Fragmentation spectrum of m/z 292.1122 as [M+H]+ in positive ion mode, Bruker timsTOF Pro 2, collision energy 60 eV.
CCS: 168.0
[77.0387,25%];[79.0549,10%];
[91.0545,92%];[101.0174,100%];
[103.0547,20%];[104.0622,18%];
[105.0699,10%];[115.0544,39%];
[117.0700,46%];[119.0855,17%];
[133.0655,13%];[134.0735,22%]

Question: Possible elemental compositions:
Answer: C9H20F3N3S2 (-0.5 ppm), C14H17N3O2S (+2.7 ppm), C12H19FNO4P (+4.6 ppm), C16H18ClNO2 (+8.0 ppm); 35 CHNOPSFCl formulas within 10 ppm
Question: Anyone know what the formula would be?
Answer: C14H17N3O2S
Question: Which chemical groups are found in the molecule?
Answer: amide, methoxy, benzene ring
Question: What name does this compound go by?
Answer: N-[2-(2-methoxy-5-methylphenyl)ethyl]-4-methyl-1,2,3-thiadiazole-5-carboxamide
Question: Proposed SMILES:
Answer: COc1ccc(C)cc1CCNC(=O)c1snnc1C
